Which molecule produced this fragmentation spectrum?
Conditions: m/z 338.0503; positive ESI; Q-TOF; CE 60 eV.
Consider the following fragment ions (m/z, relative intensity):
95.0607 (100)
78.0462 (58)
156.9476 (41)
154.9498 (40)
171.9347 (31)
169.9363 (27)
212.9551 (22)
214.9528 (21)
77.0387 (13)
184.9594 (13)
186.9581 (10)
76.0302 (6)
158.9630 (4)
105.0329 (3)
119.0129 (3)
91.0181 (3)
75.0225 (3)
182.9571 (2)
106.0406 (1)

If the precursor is [M+H]+, then M = 338.0503 - 1.0073 = 337.0430 Da.
Elemental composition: C14H16BrN3O2, +1.3 ppm, RDBE 8.
Top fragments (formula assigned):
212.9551 C8H6BrO2+, loss of C6H11N3
184.9594 C7H6BrO+, loss of C7H11N3O
154.9498 C6H4Br+, loss of C8H13N3O2
105.0329 C7H5O+, loss of C7H12BrN3O; benzoyl
95.0607 C5H7N2+, loss of C9H10BrNO2
78.0462 C6H6+, loss of C8H11BrN3O2
77.0387 C6H5+, loss of C8H12BrN3O2; phenyl
76.0302 C6H4+, loss of C8H13BrN3O2
Which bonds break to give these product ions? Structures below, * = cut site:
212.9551 *C(=O)c1ccc(OC)c(Br)c1
184.9594 *c1ccc(OC)c(Br)c1
154.9498 *c1ccc(*)c(Br)c1
105.0329 *c1ccc(OC)c(*)c1
Spectrum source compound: COc1ccc(C(=O)N(C)Cc2nccn2C)cc1Br, C14H16BrN3O2.
